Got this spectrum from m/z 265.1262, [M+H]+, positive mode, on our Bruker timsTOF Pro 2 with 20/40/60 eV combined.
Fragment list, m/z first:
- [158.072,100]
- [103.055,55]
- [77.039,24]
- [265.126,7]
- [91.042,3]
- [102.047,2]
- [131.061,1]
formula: C13H14F2N4
name: 4-{[2-(difluoromethyl)azetidin-1-yl]methyl}-2-phenyl-2H-1,2,3-triazole
smiles: FC(F)C1CCN1Cc1cnn(-c2ccccc2)n1
